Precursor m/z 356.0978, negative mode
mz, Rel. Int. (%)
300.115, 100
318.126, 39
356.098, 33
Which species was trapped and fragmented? [M+Cl]-
Formulas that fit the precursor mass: C8H21F2N5O4S (+0.5 ppm), C16H17F2N3O2 (-1.5 ppm), C11H23N5O2S2 (-2.9 ppm); 23 CHNOPSFCl formulas within 5 ppm
Based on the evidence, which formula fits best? C16H17F2N3O2
Write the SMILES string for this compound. Cn1cc(NC(=O)C2(c3ccc(F)cc3F)CCOCC2)cn1
MS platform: Orbitrap ID-X
CE: NCE 15
